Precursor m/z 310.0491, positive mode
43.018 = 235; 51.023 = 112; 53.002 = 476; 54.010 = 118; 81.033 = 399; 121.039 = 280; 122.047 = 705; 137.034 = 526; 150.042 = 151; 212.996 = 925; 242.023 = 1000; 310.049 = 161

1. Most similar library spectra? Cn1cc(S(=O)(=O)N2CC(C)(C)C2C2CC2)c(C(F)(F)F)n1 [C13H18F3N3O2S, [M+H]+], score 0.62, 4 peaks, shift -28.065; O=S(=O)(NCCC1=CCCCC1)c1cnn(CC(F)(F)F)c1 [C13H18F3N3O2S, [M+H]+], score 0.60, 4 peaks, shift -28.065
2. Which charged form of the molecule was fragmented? [M+H]+
3. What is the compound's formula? C12H11N3O5S
4. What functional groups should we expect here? sulfonamide; furan
5. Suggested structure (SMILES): Cc1nnc(-c2ccc(S(=O)(=O)NCc3ccco3)o2)o1
6. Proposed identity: N-[(FURAN-2-YL)METHYL]-5-(5-METHYL-1,3,4-OXADIAZOL-2-YL)FURAN-2-SULFONAMIDE
7. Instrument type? Orbitrap ID-X, MSn scans merged into one pseudo-MS2
8. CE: stepped or merged NCE 15/20/40/60
